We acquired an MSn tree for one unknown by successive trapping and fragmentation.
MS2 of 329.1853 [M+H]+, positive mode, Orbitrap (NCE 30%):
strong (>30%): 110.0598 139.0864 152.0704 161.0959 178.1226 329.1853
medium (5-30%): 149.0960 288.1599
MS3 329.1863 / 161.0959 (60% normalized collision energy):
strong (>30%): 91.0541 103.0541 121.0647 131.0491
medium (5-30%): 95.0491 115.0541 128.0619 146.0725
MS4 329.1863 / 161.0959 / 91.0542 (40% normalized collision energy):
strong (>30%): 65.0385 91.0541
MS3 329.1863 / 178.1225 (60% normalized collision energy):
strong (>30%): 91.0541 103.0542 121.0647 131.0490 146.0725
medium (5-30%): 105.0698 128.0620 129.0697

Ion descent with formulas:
C19H25N2O3+, minus C8H12N2O2 gives C11H13O+, minus C4H6O gives C7H7+
C19H25N2O3+, minus C8H9NO2 gives C11H16NO+
FORMULA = C19H24N2O3
SMILES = COc1ccc(C2CCN(C(=O)CCc3c(C)noc3C)C2)cc1
